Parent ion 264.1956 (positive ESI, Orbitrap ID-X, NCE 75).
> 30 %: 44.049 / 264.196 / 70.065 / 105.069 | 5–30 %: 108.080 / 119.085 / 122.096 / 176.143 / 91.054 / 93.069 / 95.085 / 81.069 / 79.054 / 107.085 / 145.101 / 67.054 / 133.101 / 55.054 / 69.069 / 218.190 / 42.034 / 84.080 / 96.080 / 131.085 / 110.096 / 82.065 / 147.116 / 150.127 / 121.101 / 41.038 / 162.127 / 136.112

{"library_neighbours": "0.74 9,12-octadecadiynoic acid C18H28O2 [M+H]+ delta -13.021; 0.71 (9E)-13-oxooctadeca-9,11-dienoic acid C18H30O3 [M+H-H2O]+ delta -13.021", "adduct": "[M+H]+", "neutral_mass": "263.1885", "candidate_formulas": "C16H25NO2 (-0.8 ppm), C11H26ClN5 (+2.5 ppm), C9H25N7S (-3.4 ppm)", "formula": "C16H25NO2", "class": "Indoles and derivatives", "smiles": "CC(C)C1C2OC(=O)C1C1CCC3CN(C)C2C31C", "name": "Dendrobine"}
